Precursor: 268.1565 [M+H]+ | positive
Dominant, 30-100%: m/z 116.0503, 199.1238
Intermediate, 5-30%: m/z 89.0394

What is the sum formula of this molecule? C15H17N5. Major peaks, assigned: 199.1238 C13H15N2+, 116.0503 C8H6N+, 89.0394 C7H5+. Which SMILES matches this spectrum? N#Cc1cccc(CN2CCCCC2c2nnc[nH]2)c1. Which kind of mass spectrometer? Bruker timsTOF Pro 2. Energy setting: 40 eV. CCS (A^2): 165.8.
